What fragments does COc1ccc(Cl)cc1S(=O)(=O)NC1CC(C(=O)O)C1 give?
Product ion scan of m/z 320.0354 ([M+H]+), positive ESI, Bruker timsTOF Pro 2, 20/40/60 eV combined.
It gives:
75.024 6
77.040 8
81.034 6
99.045 38
111.001 46
113.016 13
125.987 10
139.006 3
141.011 5
157.005 9
204.972 100
221.999 8
CCS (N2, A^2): 168.7
